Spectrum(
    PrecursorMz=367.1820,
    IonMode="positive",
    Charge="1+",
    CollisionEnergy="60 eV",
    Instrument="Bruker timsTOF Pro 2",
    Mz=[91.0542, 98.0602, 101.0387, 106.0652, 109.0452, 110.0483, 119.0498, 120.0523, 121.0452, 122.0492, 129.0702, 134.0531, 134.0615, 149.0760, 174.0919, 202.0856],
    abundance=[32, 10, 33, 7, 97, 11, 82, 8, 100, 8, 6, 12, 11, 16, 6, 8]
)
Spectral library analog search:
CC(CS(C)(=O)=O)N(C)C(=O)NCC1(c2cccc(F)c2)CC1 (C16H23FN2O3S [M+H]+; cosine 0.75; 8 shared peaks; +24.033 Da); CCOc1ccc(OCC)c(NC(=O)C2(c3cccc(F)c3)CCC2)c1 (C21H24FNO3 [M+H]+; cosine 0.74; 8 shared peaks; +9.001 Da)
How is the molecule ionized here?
[M+H]+
Neutral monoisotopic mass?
366.1744
So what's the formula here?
C22H23FN2O2
Ring/double-bond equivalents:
12
In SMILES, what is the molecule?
O=C(NC1(c2ccc(F)cc2)CCC1)c1cccc(CN2CCCC2=O)c1
